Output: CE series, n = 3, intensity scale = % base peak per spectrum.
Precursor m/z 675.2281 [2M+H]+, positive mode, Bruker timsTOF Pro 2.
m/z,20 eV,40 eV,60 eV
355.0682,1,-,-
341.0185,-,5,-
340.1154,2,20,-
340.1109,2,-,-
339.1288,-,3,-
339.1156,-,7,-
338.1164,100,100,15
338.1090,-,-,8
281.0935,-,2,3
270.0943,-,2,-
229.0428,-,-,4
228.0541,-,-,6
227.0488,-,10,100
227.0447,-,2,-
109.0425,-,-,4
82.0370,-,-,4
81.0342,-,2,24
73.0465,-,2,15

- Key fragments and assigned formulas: 227.0488 C9H11N2O3S+; 81.0342 C5H5O+
- Deduce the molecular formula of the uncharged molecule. C15H19N3O4S
- Resolved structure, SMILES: Cc1c(C(=O)N(C)Cc2ccoc2)cnn1C1CCS(=O)(=O)C1
